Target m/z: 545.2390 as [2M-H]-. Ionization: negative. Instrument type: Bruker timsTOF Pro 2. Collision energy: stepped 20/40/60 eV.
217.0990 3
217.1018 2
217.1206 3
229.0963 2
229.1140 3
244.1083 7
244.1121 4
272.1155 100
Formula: C13H15N5O2
Precursor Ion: C26H29N10O4-
Fragments: 272.1155 C13H14N5O2-
Groups: amide, benzene ring
Smiles: O=C(Nc1ccc(Cc2nnn[nH]2)cc1)C1CCCO1
